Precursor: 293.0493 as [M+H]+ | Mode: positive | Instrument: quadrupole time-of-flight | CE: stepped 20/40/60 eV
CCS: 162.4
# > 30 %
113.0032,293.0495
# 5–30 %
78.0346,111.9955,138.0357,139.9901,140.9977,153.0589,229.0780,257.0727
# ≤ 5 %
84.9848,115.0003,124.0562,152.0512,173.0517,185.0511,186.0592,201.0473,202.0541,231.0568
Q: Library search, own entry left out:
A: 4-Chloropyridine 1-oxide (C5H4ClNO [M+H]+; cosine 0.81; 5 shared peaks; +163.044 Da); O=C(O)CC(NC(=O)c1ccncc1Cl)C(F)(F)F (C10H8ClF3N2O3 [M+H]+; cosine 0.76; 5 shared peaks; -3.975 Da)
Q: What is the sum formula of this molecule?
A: C14H10ClFN2O2
Q: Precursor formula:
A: C14H11ClFN2O2+
Q: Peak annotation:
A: 257.0727 C14H10FN2O2+, 229.0780 C13H10FN2O+, 140.9977 C9HO2+, 139.9901 C6H3ClNO+, 138.0357 C7H5FNO+
Q: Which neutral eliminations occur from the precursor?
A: ClH (hydrogen chloride) to 257.0727
Q: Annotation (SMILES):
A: O=C(c1ccncc1Cl)N1CCOc2ccc(F)cc21
